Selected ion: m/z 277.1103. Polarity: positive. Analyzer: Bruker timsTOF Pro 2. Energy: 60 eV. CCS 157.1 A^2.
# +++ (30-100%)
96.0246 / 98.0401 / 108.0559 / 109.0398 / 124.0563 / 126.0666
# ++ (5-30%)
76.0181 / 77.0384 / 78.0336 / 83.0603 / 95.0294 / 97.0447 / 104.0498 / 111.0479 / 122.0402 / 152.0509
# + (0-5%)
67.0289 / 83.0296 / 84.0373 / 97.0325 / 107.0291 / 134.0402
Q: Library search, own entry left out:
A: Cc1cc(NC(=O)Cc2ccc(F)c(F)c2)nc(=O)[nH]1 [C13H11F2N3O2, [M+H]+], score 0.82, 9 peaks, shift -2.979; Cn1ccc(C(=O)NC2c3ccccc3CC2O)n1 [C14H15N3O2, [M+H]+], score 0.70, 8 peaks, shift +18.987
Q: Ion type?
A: [M+H]+
Q: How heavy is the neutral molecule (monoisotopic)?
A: 276.1023
Q: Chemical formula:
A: C13H13FN4O2
Q: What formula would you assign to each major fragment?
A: 126.0666 C5H8N3O+, 124.0563 C7H7FN+, 109.0398 C5H5N2O+
Q: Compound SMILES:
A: Cc1cc(NC(=O)CCc2cncc(F)c2)nc(=O)[nH]1
